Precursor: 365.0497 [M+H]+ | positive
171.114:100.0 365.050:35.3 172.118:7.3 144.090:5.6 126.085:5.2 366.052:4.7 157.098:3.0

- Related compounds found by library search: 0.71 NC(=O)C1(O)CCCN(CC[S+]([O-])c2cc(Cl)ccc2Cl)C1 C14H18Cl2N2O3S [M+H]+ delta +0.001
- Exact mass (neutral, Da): 364.0415
- From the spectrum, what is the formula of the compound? C14H18Cl2N2O3S
- Compound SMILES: c1(Cl)ccc(Cl)cc1S(=O)CCN1CCC(O)(C(N)=O)CC1
- Compound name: 1-[2-(2,5-dichlorobenzenesulfinyl)ethyl]-4-hydroxypiperidine-4-carboxamide
- Which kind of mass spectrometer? Bruker timsTOF Pro 2
- Energy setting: 20 eV
- CCS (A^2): 179.0
